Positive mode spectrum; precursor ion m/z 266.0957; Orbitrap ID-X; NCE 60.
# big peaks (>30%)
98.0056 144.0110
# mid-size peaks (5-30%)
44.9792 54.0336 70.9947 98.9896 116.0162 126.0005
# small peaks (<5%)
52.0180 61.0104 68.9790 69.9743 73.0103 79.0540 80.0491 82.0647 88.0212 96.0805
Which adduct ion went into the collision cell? [M+H]+. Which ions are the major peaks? 126.0005 C5H4NOS+, 98.0056 C4H4NS+, 54.0336 C3H4N+. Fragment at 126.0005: C5H4NOS+. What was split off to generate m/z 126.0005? C7H12N2O. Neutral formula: C12H15N3O2S. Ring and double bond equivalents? 7. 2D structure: Cc1cc(C(=O)N2CCC3(CNC(=O)C3)C2)ns1.
